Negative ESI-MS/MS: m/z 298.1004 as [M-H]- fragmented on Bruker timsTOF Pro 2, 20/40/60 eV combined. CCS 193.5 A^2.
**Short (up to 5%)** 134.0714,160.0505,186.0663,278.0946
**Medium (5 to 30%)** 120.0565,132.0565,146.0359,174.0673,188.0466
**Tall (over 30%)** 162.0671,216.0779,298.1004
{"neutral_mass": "299.1081", "precursor_ion": "C13H14F2N3O3-", "fragments": "216.0779 C11H10N3O2-, 188.0466 C9H6N3O2-, 174.0673 C9H8N3O-, 162.0671 C8H8N3O-, 146.0359 C7H4N3O-, 132.0565 C7H6N3-, 120.0565 C6H6N3-", "formula": "C13H15F2N3O3", "rdbe": "7", "groups": "amide, furan, pyrazole", "smiles": "Cc1ccc(-c2cc(NC(=O)CCOCC(F)F)[nH]n2)o1"}
